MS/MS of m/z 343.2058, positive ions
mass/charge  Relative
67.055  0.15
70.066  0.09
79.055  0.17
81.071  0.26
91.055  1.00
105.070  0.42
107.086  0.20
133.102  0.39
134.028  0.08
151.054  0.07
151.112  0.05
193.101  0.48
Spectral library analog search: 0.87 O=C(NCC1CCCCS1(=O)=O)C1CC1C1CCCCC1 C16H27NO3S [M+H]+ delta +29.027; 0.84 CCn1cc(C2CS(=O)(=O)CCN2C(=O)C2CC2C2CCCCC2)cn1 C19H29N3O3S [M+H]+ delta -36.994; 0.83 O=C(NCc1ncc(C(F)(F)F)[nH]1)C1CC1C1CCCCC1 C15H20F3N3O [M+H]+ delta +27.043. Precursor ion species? [M+H]+. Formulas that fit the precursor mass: C17H30N2O3S (+2.4 ppm), C20H26F4 (+4.3 ppm), C11H31N6O2PS (+5.4 ppm), C19H28F2O3 (-6.2 ppm), C18H31O4P (+7.4 ppm); 37 CHNOPSFCl formulas within 10 ppm. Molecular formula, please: C17H30N2O3S. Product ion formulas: 133.102 C10H13+; 107.086 C8H11+; 105.070 C8H9+; 91.055 C7H7+; 81.071 C6H9+; 79.055 C6H7+; 70.066 C4H8N+; 67.055 C5H7+. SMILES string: CC(C)NS(=O)(=O)C1CCN(C(=O)C2CC2C2CCCCC2)C1. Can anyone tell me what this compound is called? 1-(2-cyclohexylcyclopropanecarbonyl)-N-(propan-2-yl)pyrrolidine-3-sulfonamide. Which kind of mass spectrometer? Bruker timsTOF Pro 2. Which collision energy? 40 eV. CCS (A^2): 188.1.
